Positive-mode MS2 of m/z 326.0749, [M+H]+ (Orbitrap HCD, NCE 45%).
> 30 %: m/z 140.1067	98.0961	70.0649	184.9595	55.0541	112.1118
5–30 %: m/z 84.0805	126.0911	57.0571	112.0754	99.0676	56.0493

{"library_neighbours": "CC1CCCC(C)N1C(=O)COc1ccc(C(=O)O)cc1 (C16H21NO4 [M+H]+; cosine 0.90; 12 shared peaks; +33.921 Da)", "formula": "C15H20BrNO2", "diagnostic_ions": "84.0805 = tetrahydropyridinium (piperidine type)", "smiles": "CC1CCCC(C)N1C(=O)COc1ccc(Br)cc1"}
